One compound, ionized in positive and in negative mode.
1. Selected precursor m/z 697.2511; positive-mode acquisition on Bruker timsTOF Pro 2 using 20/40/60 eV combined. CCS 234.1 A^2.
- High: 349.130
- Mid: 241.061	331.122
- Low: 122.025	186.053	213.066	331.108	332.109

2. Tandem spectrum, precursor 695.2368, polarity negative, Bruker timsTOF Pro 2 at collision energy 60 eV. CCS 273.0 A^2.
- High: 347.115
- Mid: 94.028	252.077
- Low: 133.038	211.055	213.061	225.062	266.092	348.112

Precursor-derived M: 348.1219 from 697.2511 as [2M+H]+, 348.1220 from 695.2368 as [2M-H]-.
1. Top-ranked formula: C19H16N4O3
2. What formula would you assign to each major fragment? from the [2M+H]+ precursor, 349.130 C19H17N4O3+; 241.061 C13H9N2O3+
3. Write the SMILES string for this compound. O=C(NCc1ccccn1)c1cccc(NC(=O)c2ccc(O)nc2)c1
